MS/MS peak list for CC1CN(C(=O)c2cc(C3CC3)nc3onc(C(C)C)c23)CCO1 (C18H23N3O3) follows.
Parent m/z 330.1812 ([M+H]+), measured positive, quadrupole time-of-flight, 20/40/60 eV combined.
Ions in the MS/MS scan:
-----
89.039:18
104.050:15
116.050:20
131.061:14 "C8H7N2+"
132.045:11
159.056:11 "C9H7N2O+"
187.051:28 "C10H7N2O2+"
189.102:8 "C11H13N2O+"
217.099:8 "C12H13N2O2+"
229.097:7 "C13H13N2O2+"
230.093:53 "C12H12N3O2+"
231.088:14
244.108:11 "C13H14N3O2+"
260.140:8 "C14H18N3O2+"
288.135:100 "C15H18N3O3+"
330.181:11 "C18H24N3O3+"
-----
Ion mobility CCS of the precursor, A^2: 181.8
